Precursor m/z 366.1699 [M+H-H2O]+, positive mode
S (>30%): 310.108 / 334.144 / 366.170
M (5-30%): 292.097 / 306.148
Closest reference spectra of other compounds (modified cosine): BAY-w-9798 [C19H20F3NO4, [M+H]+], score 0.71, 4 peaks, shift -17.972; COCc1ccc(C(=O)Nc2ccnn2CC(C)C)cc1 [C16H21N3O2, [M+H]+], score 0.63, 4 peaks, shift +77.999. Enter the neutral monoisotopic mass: 383.1733. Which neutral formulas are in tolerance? C22H25NO5 (-0.2 ppm), C20H27F2NO2S (+0.3 ppm), C14H27ClFN5O4 (-1.0 ppm), C15H27F6NOS (+3.7 ppm); 32 CHNOPSFCl formulas within 5 ppm. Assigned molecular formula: C22H25NO5. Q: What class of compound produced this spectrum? Organoheterocyclic compounds > Quinolines and derivatives > Phenylquinolines. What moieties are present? lactam; phenol; alcohol; methoxy; benzene ring; prenyl. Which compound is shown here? peniprequinolone. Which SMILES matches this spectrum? COc1ccc(C2(O)c3c(ccc(CC=C(C)C)c3O)NC(=O)C2OC)cc1. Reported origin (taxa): Penicillium simplicissimum, Penicillium janczewskii, Penicillium aurantiogriseum, Geosmithia namyslowskii. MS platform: Orbitrap ID-X. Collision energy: 20% (normalized).
